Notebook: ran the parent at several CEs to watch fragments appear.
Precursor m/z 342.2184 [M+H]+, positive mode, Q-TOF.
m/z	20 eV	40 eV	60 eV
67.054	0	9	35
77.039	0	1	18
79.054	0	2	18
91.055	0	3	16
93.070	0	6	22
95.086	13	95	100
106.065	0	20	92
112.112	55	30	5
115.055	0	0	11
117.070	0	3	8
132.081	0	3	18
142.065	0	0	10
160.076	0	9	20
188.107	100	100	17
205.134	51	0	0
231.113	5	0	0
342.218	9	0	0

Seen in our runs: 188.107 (C12H14NO+) tops the low-energy scan, 95.086 (C7H11+) tops the high-energy scan.
- MolecularFormula: C20H27N3O2
- Proposed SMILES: O=C(NCc1cccc(NC(=O)C2CCC2)c1)NCC1CC=CCC1
